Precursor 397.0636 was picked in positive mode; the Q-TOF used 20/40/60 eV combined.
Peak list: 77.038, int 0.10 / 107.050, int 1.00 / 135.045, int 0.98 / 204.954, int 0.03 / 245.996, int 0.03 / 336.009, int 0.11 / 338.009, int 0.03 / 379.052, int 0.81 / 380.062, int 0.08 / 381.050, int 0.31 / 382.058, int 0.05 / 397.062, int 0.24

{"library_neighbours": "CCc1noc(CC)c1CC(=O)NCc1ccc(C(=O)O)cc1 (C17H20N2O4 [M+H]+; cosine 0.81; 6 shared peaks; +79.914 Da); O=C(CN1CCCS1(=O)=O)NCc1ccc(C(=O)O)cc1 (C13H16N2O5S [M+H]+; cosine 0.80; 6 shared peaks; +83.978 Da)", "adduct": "[M+H]+", "candidate_formulas": "C17H17ClN2O5S (+4.2 ppm), C10H18ClFN2O11 (-5.0 ppm), C19H8N8OS (+5.4 ppm), C17H20Cl2F2O2S (+8.6 ppm); 233 CHNOPSFCl formulas within 10 ppm", "formula": "C17H17ClN2O5S", "fragments": "379.052 C17H16ClN2O4S+; 336.009 C15H11ClNO4S+; 135.045 C8H7O2+; 107.050 C7H7O+; 77.038 C6H5+", "neutral_losses": "H2O (water) to 379.052", "rdbe": "10", "smiles": "CN(C)S(=O)(=O)c1ccc(Cl)c(C(=O)NCc2ccc(C(=O)O)cc2)c1", "name": "4-({[2-chloro-5-(dimethylsulfamoyl)phenyl]formamido}methyl)benzoic acid"}
